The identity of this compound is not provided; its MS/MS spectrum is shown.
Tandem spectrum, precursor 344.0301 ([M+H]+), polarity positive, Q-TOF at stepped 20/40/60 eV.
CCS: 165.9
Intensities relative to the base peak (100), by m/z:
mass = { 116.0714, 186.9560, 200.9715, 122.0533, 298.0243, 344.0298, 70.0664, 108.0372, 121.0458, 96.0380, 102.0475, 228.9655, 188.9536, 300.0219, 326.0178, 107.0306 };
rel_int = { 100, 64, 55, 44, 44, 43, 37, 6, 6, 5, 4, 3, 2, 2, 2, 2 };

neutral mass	343.0219
precursor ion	C14H16BrFNO3+
fragments	298.0243 C13H14BrFNO+; 200.9715 C8H7BrF+; 186.9560 C7H5BrF+; 122.0533 C8H7F+; 121.0458 C8H6F+; 116.0714 C5H10NO2+; 108.0372 C7H5F+; 70.0664 C4H8N+
neutral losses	CH2O2 (formic acid (or H2O + CO)) to 298.0243
diagnostic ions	70.0664 = pyrrolinium (proline/pyrrolidine immonium)
formula	C14H15BrFNO3
rdbe	7
groups	carboxylic acid, amide, benzene ring, pyrrolidine, aryl fluoride, aryl bromide
smiles	O=C(O)C1CCCN1C(=O)CCc1ccc(Br)cc1F
